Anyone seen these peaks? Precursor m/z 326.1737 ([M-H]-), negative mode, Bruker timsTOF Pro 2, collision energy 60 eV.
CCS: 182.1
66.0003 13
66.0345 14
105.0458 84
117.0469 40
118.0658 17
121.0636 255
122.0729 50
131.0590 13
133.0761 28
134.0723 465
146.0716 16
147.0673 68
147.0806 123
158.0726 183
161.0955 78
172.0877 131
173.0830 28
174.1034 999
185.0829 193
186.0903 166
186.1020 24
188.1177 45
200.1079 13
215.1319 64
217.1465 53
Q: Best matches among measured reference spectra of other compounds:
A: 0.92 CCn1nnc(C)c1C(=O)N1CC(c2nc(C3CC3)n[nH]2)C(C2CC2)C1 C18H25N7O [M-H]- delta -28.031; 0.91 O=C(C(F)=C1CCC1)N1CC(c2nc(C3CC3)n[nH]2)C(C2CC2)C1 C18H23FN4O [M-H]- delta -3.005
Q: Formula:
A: C16H21N7O
Q: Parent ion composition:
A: C16H20N7O-
Q: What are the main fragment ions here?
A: 185.0829 C10H9N4-; 174.1034 C10H12N3-; 134.0723 C7H8N3-
Q: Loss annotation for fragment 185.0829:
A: C6H11N3O
Q: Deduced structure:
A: C1(c2nc(C3CC3)n[nH]2)CN(C(=O)c2cnnn2C)CC1C1CC1
